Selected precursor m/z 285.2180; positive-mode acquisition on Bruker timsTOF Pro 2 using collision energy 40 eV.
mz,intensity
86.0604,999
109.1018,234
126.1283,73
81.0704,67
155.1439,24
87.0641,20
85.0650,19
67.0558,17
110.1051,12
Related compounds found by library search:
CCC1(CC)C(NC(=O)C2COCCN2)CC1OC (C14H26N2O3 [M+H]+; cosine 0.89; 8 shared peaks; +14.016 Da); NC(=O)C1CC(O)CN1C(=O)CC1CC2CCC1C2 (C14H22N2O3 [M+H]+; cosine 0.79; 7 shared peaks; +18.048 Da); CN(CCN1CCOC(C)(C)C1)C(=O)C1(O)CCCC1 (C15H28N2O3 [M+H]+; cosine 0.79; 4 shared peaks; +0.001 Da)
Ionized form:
[M+H]+
Which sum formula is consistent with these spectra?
C15H28N2O3
Annotated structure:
CCOC1CC(NC(=O)C2COCCN2)C1(CC)CC
